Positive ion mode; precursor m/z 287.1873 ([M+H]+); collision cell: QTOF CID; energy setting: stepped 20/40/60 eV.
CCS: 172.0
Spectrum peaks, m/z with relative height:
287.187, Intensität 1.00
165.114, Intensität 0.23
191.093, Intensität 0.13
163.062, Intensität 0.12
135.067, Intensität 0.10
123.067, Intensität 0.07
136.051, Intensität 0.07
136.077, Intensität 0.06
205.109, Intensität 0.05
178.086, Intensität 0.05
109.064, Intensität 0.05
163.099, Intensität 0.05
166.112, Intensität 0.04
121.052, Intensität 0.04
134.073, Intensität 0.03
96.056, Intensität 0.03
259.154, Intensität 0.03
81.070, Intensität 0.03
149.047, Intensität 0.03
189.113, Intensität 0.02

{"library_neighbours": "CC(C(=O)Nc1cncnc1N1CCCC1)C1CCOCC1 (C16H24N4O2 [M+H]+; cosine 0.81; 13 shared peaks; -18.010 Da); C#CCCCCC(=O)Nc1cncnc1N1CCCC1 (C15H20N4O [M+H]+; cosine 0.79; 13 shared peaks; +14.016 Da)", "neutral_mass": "286.1794", "candidate_formulas": "C16H22N4O (+2.3 ppm), C15H27ClN2O (-4.1 ppm), C11H22F4N4 (+6.9 ppm), C15H26O5 (+7.0 ppm), C13H26N4OS (-9.5 ppm); 11 CHNOPSFCl formulas within 10 ppm", "formula": "C16H22N4O", "precursor_ion": "C16H23N4O+", "fragments": "191.093 C9H11N4O+, 165.114 C8H13N4+, 163.062 C7H7N4O+, 135.067 C6H7N4+, 123.067 C5H7N4+", "smiles": "O=C(CC1C=CCCC1)Nc1cncnc1N1CCCC1"}
